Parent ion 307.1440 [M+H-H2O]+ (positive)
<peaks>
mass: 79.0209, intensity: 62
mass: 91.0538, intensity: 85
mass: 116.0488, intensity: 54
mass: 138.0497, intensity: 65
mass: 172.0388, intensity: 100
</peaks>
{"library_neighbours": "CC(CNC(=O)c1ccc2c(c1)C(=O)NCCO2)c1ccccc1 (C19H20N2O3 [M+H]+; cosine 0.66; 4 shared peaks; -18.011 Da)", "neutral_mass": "324.1474", "formula": "C19H20N2O3", "fragments": "172.0388 C10H6NO2+; 116.0488 C8H6N+; 91.0538 C7H7+", "smiles": "CCCCN1C(=O)C(O)(CC(=O)c2cccnc2)c2ccccc21", "instrument": "Orbitrap ID-X", "collision_energy": "NCE 60%"}
